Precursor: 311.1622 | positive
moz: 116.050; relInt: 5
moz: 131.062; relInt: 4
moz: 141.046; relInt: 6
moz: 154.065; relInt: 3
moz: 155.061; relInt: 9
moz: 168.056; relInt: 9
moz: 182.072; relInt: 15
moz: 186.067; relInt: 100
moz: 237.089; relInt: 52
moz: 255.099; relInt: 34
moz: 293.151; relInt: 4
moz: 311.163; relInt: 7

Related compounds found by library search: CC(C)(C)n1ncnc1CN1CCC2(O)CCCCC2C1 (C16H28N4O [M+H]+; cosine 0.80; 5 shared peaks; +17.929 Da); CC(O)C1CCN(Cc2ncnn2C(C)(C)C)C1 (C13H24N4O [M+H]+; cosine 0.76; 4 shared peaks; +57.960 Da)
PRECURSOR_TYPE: [M+H]+
Neutral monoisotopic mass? 310.1542
So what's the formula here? C16H18N6O
Detected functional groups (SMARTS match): amide, benzene ring, pyrazole
Structure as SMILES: c1cc(-c2ccccc2NC(=O)c2ncn(C(C)(C)C)n2)n[nH]1
State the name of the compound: 1-tert-butyl-N-[2-(1H-pyrazol-3-yl)phenyl]-1H-1,2,4-triazole-3-carboxamide
MS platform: Bruker timsTOF Pro 2
CE: 20/40/60 eV combined
CCS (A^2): 176.6
